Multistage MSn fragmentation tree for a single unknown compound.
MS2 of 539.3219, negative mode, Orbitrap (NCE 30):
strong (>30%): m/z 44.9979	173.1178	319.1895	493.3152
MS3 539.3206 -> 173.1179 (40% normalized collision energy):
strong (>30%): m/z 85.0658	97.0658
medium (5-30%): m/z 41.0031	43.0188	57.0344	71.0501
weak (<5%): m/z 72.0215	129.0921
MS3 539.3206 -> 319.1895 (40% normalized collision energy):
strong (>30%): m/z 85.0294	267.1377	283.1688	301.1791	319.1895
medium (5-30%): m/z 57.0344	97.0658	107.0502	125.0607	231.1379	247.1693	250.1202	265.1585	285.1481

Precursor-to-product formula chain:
C29H47O9- -(C20H30O6)-> C9H17O3-
C29H47O9- -(C10H20O5)-> C19H27O4-
Question: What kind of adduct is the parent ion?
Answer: [M+HCOO]-
Question: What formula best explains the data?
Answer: C28H46O7
Question: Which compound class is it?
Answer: Bile acids, alcohols and derivatives
Question: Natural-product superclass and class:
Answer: Terpenoids / Steroids / Ecdysteroids
Question: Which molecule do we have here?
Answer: Makisteron-A
Question: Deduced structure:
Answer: CC(CC(O)C(C)(O)C1CCC2(O)C3=CC(=O)C4CC(O)C(O)CC4(C)C3CCC12C)C(C)(C)O
